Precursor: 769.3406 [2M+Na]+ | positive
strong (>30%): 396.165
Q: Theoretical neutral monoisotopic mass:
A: 373.1750
Q: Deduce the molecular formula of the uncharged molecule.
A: C18H23N5O4
Q: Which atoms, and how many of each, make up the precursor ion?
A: C36H46N10NaO8+
Q: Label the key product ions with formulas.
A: 396.165 C18H23N5NaO4+
Q: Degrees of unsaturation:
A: 10
Q: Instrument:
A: Bruker timsTOF Pro 2
Q: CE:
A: 40 eV
Q: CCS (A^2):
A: 261.5
